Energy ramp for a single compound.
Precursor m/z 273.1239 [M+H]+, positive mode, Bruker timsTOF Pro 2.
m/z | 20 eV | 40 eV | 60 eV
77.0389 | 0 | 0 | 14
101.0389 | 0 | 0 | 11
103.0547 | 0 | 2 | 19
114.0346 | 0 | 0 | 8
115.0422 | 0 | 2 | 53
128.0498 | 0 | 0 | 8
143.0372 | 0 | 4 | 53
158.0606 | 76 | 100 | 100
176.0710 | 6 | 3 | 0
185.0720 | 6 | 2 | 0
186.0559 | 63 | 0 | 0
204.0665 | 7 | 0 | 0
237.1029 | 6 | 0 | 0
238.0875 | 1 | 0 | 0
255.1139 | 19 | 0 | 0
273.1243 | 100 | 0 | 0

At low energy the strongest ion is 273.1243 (C15H17N2O3+), but at high energy 158.0606 (C10H8NO+) outgrows it.
Fragment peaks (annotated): 255.1139 C15H15N2O2+, 186.0559 C11H8NO2+, 158.0606 C10H8NO+, 143.0372 C9H5NO+, 115.0422 C8H5N+, 77.0389 C6H5+. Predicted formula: C15H16N2O3. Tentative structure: COc1ccc2nc(C(=O)NC3CC(O)C3)ccc2c1. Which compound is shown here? 6-methoxy-N-[(1s,3s)-3-hydroxycyclobutyl]quinoline-2-carboxamide.
